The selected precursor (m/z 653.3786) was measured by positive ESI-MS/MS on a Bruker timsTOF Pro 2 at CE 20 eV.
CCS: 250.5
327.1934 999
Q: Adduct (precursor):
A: [2M+H]+
Q: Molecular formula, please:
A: C17H22N6O
Q: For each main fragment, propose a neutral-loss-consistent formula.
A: 327.1934 C17H23N6O+
Q: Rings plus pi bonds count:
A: 10
